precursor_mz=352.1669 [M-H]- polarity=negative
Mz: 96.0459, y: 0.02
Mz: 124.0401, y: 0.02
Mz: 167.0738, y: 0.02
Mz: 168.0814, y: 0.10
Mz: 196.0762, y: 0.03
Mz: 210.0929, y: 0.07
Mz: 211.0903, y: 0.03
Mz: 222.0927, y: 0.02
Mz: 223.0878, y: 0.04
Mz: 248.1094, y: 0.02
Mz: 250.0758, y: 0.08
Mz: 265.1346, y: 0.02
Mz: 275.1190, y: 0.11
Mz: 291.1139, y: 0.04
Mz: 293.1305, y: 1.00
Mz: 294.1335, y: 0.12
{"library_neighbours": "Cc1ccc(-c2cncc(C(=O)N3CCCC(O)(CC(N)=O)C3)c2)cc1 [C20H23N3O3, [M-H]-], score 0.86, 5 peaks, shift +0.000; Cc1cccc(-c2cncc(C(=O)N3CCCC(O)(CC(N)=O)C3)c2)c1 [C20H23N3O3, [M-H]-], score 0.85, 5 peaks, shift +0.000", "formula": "C20H23N3O3", "groups": "amide, alcohol, aniline nitrogen, benzene ring, piperidine", "smiles": "NC(=O)CC1(O)CCCN(C(=O)c2cccc(Nc3ccccc3)c2)C1", "instrument": "Bruker timsTOF Pro 2", "collision_energy": "40 eV", "ccs": "196.4"}
